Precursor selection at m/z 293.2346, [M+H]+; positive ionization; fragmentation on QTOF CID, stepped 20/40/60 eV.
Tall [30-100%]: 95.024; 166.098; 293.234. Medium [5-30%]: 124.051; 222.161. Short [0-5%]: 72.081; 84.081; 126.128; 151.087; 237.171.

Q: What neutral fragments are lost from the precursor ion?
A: C4H9N (pyrrolidine) to 222.161
Q: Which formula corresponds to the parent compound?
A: C16H28N4O
Q: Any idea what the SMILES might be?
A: CC(CNC(=O)c1cnn(C(C)(C)C)c1)CN1CCCC1
